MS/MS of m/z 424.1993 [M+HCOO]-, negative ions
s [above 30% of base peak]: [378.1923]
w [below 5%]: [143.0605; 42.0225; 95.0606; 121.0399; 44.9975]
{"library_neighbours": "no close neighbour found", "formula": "C21H25N5O2", "fragments": "378.1923 C21H24N5O2-", "groups": "amide; alcohol; benzene ring; imidazole; pyrazole", "smiles": "Cc1cc(CC(=O)NC2CC(Cn3ccnc3-c3ccccc3)CC2O)n[nH]1", "instrument": "Orbitrap ID-X", "collision_energy": "20% (normalized)"}
